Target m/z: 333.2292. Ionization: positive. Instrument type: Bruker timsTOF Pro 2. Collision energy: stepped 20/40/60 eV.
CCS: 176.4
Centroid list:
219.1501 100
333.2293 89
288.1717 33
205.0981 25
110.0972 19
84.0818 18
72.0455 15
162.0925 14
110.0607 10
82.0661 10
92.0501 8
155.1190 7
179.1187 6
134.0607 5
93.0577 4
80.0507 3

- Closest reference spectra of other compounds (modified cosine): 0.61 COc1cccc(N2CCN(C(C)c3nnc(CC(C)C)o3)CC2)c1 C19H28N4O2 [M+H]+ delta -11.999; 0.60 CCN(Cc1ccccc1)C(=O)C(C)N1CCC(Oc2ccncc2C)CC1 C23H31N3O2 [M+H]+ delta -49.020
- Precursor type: [M+H]+
- neutral_monoisotopic_mass: 332.2212
- State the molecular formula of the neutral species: C18H28N4O2
- Assign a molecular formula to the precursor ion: C18H29N4O2+
- Predicted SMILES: CN(C)C(=O)N1CCC(NC2CCCOC2c2ccncc2)CC1
